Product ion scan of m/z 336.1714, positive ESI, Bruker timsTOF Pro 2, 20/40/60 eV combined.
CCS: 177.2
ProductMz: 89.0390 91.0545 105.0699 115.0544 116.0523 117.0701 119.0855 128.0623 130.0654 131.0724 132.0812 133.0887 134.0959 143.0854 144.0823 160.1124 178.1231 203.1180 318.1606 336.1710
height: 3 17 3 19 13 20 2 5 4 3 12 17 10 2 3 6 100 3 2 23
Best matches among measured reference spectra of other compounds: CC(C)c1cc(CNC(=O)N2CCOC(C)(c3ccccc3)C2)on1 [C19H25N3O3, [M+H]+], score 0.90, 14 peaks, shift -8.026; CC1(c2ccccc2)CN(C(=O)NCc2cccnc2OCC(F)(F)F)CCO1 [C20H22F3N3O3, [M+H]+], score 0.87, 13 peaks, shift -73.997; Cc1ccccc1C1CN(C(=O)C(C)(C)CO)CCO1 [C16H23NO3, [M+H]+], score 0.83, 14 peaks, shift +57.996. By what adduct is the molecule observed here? [M+H]+. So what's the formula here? C20H21N3O2. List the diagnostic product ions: 91.0545 = benzyl/tropylium. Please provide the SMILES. CC1(c2ccccc2)CN(C(=O)NCc2cccc(C#N)c2)CCO1.
